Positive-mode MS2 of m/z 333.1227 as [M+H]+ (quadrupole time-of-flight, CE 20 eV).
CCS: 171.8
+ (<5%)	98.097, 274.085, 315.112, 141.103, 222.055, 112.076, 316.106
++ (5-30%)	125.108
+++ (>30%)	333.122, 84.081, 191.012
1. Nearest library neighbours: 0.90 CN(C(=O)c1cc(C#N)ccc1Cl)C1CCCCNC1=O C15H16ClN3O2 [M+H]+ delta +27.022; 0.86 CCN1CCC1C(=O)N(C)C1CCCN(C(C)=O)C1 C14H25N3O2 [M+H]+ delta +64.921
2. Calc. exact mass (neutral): 332.1148
3. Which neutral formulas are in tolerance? C15H16F4N2O2 (+1.9 ppm), C14H21ClF4O2 (-3.6 ppm), C14H21ClN2O5 (+4.6 ppm), C10H19F3N4O3S (+7.3 ppm), C10H17FN8O2S (-7.5 ppm); 75 CHNOPSFCl formulas within 10 ppm
4. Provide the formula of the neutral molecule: C15H16F4N2O2
5. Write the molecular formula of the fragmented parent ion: C15H17F4N2O2+
6. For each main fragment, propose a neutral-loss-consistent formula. 125.108 C7H13N2+, 98.097 C6H12N+, 84.081 C5H10N+
7. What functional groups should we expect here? amide, lactam, benzene ring, trifluoromethyl, aryl fluoride
8. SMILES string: N1CCCCC(N(C)C(=O)c2ccc(F)c(C(F)(F)F)c2)C1=O
